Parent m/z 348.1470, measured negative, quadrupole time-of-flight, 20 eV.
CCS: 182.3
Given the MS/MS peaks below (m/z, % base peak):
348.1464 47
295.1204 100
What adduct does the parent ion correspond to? [M-H]-. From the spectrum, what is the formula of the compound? C19H19N5O2. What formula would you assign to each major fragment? 295.1204 C16H15N4O2-. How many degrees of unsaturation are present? 13. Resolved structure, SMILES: CC(C1CC1)N(CCC#N)C(=O)c1c[nH]n2c1nc(=O)c1ccccc12.
